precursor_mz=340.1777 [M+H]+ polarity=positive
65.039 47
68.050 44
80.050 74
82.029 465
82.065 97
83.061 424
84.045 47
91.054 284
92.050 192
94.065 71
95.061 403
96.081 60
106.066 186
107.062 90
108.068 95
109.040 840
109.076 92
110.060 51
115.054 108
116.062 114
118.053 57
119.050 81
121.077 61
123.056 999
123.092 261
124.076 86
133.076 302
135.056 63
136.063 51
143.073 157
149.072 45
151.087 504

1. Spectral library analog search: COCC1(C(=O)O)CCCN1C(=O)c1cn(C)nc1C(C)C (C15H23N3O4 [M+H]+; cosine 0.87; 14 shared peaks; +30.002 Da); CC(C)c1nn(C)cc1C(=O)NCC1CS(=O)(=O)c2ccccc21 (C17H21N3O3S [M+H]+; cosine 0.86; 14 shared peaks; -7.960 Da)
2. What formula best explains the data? C18H21N5O2
3. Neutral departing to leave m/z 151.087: C10H11N3O
4. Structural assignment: Cc1ccccc1-c1nc(CNC(=O)c2cn(C)nc2C(C)C)no1
5. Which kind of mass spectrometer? Bruker timsTOF Pro 2
6. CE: 60 eV
7. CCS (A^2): 195.6
